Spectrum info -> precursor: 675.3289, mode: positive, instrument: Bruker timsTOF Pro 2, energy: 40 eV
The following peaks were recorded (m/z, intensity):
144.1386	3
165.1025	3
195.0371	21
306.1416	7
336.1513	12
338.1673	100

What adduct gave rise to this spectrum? [2M+H]+
Formula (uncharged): C17H21F2N3O2
Best-matching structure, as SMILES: COC1CCN(C(=O)c2ccc3[nH]c(C(F)F)nc3c2)CC1(C)C
